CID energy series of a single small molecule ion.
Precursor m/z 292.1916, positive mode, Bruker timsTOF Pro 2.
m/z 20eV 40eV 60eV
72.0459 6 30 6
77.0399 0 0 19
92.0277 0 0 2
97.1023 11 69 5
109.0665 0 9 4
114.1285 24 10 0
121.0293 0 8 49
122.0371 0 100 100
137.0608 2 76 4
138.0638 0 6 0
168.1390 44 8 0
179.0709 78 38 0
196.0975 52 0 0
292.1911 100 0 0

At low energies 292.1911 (C17H26NO3+) dominates the spectrum; 122.0371 (C7H6O2+) does so at high energies.
1. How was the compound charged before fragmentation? [M+H]+
2. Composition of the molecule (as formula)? C17H25NO3
3. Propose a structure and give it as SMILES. COc1ccccc1OCCC(=O)NC1CCCCC1C
4. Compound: 3-(2-methoxyphenoxy)-N-(2-methylcyclohexyl)propanamide
